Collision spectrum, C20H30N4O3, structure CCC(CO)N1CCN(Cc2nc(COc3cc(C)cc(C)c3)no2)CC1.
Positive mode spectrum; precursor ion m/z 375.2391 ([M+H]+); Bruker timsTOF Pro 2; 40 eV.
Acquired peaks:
70.066: 45 (C4H8N+), 82.066: 22 (C5H8N+), 97.077: 30 (C5H9N2+), 98.085: 322 (C5H10N2+), 105.070: 37 (C8H9+), 114.092: 21 (C6H12NO+), 128.108: 258 (C7H14NO+), 135.081: 24 (C9H11O+), 141.139: 35 (C8H17N2+), 153.139: 60 (C9H17N2+), 171.150: 1000 (C9H19N2O+)
CCS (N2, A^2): 185.0
